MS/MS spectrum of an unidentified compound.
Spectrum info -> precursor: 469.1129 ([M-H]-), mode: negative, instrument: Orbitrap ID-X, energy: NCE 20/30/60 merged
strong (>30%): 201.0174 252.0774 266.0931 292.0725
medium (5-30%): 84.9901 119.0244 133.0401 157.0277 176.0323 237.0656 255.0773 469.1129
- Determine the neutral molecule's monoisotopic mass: 470.1202
- What's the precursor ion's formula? C23H16F3N4O4-
- Major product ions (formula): 292.0725 C16H10N3O3-; 266.0931 C15H12N3O2-; 252.0774 C14H10N3O2-; 84.9901 CF3O-
- What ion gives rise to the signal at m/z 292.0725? C16H10N3O3-
- What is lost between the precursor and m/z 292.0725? C7H6F3NO
- Best-fit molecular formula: C23H17F3N4O4
- Note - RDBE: 16
- Contained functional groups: amide, benzene ring, pyridine, pyrimidine, trifluoromethyl
- What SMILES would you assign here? O=C(Cn1c(=O)n(Cc2ccccc2)c(=O)c2ncccc21)Nc1ccc(OC(F)(F)F)cc1
